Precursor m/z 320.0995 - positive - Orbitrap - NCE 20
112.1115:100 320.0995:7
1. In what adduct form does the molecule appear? [M+H]+
2. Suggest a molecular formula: C14H17N5S2
3. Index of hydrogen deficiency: 9
4. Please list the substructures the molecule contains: tertiary amine; thiophene
5. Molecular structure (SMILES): c1csc(-c2nn3c(CN4CCCCCC4)nnc3s2)c1
